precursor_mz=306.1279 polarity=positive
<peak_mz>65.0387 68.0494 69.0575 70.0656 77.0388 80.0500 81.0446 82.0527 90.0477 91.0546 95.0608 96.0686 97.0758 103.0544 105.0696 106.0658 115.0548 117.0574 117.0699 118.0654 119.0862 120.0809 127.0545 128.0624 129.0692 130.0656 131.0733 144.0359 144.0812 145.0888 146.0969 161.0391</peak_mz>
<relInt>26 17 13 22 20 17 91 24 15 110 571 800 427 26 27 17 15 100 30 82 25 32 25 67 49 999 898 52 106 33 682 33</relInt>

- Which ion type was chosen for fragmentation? [M+H]+
- Which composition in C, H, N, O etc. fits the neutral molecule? C15H19N3O2S
- Diagnostic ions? 91.0546 = benzyl/tropylium
- Groups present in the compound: aniline nitrogen, sulfonamide, benzene ring, pyrazole
- Report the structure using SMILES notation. c1cc(C)cc2c1N(S(=O)(=O)c1c(C)n[nH]c1C)CCC2
- MS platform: Bruker timsTOF Pro 2
- Collision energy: 60 eV
- Collision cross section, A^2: 170.3
